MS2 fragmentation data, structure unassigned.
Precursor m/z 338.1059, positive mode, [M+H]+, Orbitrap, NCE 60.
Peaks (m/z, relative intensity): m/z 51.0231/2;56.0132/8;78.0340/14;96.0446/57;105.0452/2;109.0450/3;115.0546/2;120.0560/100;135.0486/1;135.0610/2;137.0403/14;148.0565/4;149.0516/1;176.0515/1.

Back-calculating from [M+H]+, 338.1059 - 1.0073 yields a neutral mass of 337.0986 Da.
Q: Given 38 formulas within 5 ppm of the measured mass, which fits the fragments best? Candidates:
C14H13F2N5O3 -0.1 ppm, 100%
C15H17FN3O3P -1.6 ppm, 100%
C16H17ClFN3O2 -2.1 ppm, 100%
C17H12FN5O2 +3.3 ppm, 100%
Although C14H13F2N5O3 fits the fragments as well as C17H12FN5O2 does, the formula is C17H12FN5O2 (+3.3 ppm, RDBE 14).
Fragment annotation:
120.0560 C6H6N3+, loss of C11H7FN2O2
109.0450 C7H6F+, loss of C10H7N5O2; fluorobenzyl
78.0340 C5H4N+, loss of C12H9FN4O2
These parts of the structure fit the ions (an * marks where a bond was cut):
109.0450 *c1ccc(C)c(F)c1
78.0340 *c1ccccn1
The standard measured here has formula C17H12FN5O2 and structure Cc1ccc(-c2nnc(Cc3nc(-c4ccccn4)no3)o2)cc1F.
